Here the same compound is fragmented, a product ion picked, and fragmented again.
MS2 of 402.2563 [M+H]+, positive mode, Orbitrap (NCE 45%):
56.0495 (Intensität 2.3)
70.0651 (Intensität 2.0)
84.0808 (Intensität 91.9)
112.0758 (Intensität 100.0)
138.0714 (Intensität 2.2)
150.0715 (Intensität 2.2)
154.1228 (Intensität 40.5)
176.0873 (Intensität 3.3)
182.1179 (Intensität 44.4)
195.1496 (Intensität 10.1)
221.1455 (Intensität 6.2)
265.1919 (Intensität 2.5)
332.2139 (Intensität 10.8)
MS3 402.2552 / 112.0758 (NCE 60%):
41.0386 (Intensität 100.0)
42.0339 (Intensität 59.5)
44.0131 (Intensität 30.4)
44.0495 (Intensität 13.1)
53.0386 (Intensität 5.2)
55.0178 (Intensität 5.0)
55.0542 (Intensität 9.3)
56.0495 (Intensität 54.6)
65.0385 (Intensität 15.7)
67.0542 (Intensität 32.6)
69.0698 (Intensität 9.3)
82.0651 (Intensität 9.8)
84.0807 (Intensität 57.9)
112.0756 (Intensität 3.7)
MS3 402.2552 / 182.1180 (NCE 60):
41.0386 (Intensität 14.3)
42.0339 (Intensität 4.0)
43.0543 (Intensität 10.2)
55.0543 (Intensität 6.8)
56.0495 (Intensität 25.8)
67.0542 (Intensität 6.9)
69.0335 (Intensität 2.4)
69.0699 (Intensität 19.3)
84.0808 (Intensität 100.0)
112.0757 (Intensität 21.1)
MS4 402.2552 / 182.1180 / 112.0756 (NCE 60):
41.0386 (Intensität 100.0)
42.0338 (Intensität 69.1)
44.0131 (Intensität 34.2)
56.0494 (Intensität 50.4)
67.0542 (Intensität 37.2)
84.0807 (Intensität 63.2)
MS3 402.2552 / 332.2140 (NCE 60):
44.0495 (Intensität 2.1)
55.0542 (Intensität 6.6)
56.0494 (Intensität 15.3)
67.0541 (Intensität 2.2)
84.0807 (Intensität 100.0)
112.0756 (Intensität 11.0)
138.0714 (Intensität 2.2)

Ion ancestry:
C23H33FN3O2+, minus C17H23FN2O gives C6H10NO+
C23H33FN3O2+, minus C13H17FN2 gives C10H16NO2+, minus C4H6O gives C6H10NO+
C23H33FN3O2+, minus C4H6O gives C19H27FN3O+
FORMULA	C23H32FN3O2
SMILES	CCCC(=O)N1CCCC(C(=O)N2CCC(N3CCc4cc(F)ccc43)CC2)C1
